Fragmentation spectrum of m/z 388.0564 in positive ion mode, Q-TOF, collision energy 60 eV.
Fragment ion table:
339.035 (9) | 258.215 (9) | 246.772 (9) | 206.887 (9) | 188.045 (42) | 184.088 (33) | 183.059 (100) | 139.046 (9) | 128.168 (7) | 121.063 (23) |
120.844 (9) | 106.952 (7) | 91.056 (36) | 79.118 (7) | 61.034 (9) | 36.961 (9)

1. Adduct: [M+H]+
2. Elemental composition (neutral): C16H19BrFNO4
3. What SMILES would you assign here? O=C(O)CN(C(=O)CCc1ccc(Br)cc1F)C1CCOCC1
